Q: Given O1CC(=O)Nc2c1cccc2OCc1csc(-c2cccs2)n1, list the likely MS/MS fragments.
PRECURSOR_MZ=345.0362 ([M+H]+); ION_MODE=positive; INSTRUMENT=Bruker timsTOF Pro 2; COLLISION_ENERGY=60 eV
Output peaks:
182.997: 3; 181.002: 30; 179.995: 13; 152.983: 10; 136.022: 5; 112.002: 5; 110.006: 100; 109.011: 4;
84.003: 4; 72.991: 5; 70.995: 83; 68.980: 3
Collision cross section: 170.7
